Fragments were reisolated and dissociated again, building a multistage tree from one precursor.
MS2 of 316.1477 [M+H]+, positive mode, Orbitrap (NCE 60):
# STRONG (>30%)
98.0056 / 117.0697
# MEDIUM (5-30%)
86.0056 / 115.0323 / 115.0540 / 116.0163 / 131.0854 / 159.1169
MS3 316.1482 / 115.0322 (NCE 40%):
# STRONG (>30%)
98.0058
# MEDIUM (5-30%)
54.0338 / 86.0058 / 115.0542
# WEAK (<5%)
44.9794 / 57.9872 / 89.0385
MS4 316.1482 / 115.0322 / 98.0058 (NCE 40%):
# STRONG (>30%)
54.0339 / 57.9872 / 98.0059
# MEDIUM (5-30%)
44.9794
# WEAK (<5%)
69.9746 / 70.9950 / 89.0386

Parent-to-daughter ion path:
C17H22N3OS+, minus C13H15NO gives C4H7N2S+, minus H3N gives C4H4NS+
Based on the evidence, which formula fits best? C17H21N3OS. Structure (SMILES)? c1ccc2c(c1)C(NC(=O)NCc1nccs1)CCC2(C)C.
